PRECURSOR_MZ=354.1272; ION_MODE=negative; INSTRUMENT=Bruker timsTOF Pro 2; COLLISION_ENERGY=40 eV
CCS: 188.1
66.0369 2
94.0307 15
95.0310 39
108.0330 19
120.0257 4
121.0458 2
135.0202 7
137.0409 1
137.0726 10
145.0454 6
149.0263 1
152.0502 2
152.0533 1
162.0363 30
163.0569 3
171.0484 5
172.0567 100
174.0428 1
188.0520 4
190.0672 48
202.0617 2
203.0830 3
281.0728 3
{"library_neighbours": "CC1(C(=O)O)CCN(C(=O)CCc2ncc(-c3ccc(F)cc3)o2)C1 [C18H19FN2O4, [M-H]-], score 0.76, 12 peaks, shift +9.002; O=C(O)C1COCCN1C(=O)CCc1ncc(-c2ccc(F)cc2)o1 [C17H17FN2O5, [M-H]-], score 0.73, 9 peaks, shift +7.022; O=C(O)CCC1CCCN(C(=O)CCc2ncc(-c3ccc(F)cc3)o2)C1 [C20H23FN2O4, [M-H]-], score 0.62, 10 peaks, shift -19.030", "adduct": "[M-H]-", "formula": "C19H18FN3O3", "fragments": "190.0672 C11H9FNO-, 172.0567 C11H7FN-, 162.0363 C9H5FNO-, 108.0330 C5H4N2O-, 95.0310 C6H4F-", "rdbe": "12", "smiles": "CCn1cc(NC(=O)CCc2ncc(-c3ccc(F)cc3)o2)ccc1=O", "name": "N-(1-ethyl-6-oxo-1,6-dihydropyridin-3-yl)-3-[5-(4-fluorophenyl)-1,3-oxazol-2-yl]propanamide"}
